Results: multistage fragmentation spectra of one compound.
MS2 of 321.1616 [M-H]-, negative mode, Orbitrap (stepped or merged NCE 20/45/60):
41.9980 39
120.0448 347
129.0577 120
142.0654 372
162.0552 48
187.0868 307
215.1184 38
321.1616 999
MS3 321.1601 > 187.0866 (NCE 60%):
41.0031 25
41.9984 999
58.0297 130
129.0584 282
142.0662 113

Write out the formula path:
C20H21N2O2- -(C9H10O)-> C11H11N2O-
Suggest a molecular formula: C20H22N2O2. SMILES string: CCOc1ccc(CNC(=O)CCc2cccc3[nH]ccc23)cc1. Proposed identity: N-[(4-ETHOXYPHENYL)METHYL]-3-(1H-INDOL-4-YL)PROPANAMIDE.
